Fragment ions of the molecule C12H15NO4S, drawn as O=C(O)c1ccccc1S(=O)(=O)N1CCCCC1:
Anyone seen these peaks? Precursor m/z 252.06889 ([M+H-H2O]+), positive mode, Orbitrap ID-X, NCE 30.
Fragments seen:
- medium (5 to 30%): 41.03851 [C3H5+] / 105.03333 [C7H5O+]
- strong (over 30%): 69.06963 [C5H9+] / 84.08056 [C5H10N+] / 168.99536 [C7H5O3S+] / 184.00627 [C7H6NO3S+] / 196.00627 [C8H6NO3S+] / 252.06874 [C12H14NO3S+]
